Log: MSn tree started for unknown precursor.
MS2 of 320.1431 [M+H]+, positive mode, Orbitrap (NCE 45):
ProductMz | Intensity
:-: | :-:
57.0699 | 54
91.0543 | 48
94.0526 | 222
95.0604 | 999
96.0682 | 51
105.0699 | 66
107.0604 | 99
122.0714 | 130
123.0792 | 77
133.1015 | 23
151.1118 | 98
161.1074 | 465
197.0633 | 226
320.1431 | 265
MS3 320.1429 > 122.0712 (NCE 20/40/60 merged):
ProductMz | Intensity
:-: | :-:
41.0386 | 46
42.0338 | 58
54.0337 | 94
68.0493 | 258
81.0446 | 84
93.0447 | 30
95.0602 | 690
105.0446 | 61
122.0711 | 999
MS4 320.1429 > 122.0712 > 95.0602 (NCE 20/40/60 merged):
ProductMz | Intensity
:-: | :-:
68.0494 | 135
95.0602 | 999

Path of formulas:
C16H22N3O2S+ -(C10H14O2S)-> C6H8N3+ -(CHN)-> C5H7N2+
State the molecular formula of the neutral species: C16H21N3O2S
Translate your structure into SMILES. CC(C)(C)c1ccc(S(=O)(=O)N2CCc3nc[nH]c3C2)cc1
